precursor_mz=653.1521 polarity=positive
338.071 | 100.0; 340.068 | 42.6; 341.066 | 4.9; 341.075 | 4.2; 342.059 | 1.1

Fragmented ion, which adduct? [2M+Na]+. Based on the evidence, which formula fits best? C13H18ClN3O2S. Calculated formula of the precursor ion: C26H36Cl2N6NaO4S2+. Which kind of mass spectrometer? Bruker timsTOF Pro 2. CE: 20 eV. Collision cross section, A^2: 240.4.
